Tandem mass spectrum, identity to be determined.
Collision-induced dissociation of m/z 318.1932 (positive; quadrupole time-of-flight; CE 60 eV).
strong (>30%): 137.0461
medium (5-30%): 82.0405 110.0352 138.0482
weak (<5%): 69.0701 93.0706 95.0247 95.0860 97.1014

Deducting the [M+H]+ adduct from the precursor gives 318.1932 - 1.0073 = 317.1859 Da.
Formula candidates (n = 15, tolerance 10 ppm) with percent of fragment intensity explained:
C16H23N5O2 +2.4 ppm, 100%
C14H28N3O3P -2.9 ppm, 100%
C11H24ClN9 +5.1 ppm, 96%
C11H21F2N9 -9.1 ppm, 99%
Although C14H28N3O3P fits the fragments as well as C16H23N5O2 does, the formula is C16H23N5O2 (+2.4 ppm, RDBE 8).
MS2 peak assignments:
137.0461 C5H5N4O+, loss of C11H19NO
95.0860 C7H11+, loss of C9H13N5O2
Which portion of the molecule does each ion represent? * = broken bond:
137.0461 *c1nnc2c(=O)[nH]ccn12
95.0860 *C1CCCCC1C
Hence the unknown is CC(NC(=O)CC1CCCCC1C)c1nnc2c(=O)[nH]ccn12, corresponding to C16H23N5O2.
